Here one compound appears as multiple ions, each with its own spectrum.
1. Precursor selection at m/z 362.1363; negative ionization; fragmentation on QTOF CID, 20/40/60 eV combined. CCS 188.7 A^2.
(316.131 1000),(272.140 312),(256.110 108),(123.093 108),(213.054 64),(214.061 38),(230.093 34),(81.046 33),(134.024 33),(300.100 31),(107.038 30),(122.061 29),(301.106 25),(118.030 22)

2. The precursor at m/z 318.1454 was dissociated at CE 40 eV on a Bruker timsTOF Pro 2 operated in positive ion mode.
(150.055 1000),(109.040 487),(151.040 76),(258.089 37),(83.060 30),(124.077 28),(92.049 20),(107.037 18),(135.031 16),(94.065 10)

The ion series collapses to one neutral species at 317.1381 from 362.1363 as [M+HCOO]-; 317.1381 from 318.1454 as [M+H]+.
Q: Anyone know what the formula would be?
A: C16H19N3O4
Q: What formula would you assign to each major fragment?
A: from the [M+HCOO]- precursor, 316.131 C16H18N3O4-, 272.140 C15H18N3O2-, 256.110 C14H14N3O2-, 214.061 C11H8N3O2-, 123.093 C7H11N2-
Q: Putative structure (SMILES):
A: COc1cc(NC(=O)c2cn(C(C)C)nc2C)ccc1C(=O)O
